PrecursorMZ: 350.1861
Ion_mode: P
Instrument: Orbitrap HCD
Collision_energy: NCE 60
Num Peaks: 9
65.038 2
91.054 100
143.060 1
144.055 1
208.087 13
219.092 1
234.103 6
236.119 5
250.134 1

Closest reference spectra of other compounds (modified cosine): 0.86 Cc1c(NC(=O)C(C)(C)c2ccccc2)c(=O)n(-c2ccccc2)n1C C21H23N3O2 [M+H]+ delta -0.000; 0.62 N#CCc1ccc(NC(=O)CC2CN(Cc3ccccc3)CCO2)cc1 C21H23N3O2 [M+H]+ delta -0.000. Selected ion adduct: [M+H]+. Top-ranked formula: C21H23N3O2. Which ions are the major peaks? 236.119 C15H14N3+; 234.103 C15H12N3+; 208.087 C13H10N3+; 91.054 C7H7+. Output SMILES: CCOC(=O)c1nc(N(Cc2ccccc2)C(C)C)c2ccccc2n1.
